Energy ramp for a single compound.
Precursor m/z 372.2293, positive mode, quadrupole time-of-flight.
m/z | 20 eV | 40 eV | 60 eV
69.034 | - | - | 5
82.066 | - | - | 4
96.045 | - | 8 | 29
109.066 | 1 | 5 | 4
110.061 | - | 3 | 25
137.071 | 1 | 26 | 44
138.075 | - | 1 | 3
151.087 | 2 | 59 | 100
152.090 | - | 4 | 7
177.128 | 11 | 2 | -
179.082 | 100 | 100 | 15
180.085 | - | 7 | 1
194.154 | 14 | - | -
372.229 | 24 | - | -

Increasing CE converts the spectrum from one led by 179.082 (C9H11N2O2+) to one led by 151.087 (C8H11N2O+).
Adduct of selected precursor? [M+H]+
What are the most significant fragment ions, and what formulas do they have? 194.154 C12H20NO+; 179.082 C9H11N2O2+; 177.128 C12H17O+; 151.087 C8H11N2O+; 137.071 C7H9N2O+; 110.061 C6H8NO+; 96.045 C5H6NO+
Molecular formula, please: C21H29N3O3
Give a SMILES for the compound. CCc1ccc(C2CCCCCN2C(=O)CCc2c(C)nc(C)[nH]c2=O)o1
